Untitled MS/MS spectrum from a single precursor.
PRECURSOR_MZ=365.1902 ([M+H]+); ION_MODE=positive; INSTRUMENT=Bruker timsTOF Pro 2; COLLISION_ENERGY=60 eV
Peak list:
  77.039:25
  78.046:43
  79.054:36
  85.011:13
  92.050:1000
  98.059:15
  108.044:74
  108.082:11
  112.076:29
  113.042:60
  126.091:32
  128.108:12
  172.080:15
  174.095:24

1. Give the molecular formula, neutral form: C19H28N2O3S
2. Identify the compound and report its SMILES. CCC(C)C(=O)N1CCOC2(CCS(=O)(=Nc3ccccc3)CC2)C1
